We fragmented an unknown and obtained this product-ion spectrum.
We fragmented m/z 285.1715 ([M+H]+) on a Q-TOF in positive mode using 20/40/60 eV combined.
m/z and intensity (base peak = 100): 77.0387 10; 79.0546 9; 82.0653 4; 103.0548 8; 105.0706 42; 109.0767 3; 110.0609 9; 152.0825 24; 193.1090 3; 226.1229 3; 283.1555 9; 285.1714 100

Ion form [M+H]+; neutral M computed as 285.1715 - 1.0073 = 284.1642.
10 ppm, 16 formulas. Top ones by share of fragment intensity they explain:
C16H20N4O +1.8 ppm, 100%
C13H21FN4O2 -2.2 ppm, 91%
C9H17FN10 +7.2 ppm, 73%
Consensus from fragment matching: C16H20N4O (+1.8 ppm error, RDBE 9).
Major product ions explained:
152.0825 C7H10N3O+, loss of C9H11N
105.0706 C8H9+, loss of C8H12N4O
103.0548 C8H7+, loss of C8H14N4O
79.0546 C6H7+, loss of C10H14N4O
77.0387 C6H5+, loss of C10H16N4O; phenyl
Structural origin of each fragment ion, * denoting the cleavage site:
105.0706 *CCc1ccccc1
103.0548 *CCc1ccccc1
79.0546 *c1ccccc1
77.0387 *c1ccccc1
Conclusion: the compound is Nc1nc(O)cc(C2CCN(CCc3ccccc3)C2)n1, formula C16H20N4O.
